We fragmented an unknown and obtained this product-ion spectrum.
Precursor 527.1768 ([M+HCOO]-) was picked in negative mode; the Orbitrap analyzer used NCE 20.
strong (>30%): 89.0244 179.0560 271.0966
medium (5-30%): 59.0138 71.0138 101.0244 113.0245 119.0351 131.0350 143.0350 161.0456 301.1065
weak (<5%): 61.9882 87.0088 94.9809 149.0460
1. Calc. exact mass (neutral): 482.1788
2. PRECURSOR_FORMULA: C24H31O13-
3. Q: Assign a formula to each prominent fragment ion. 271.0966 C16H15O4-, 179.0560 C6H11O6-, 89.0244 C3H5O3-
4. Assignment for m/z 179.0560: C6H11O6-
5. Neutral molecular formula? C23H30O11
6. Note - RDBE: 9
7. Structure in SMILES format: C1(O)C(CO)OC(OC(c2ccc(O)c(OC)c2)C(CO)c2ccc(O)c(OC)c2)C(O)C1O
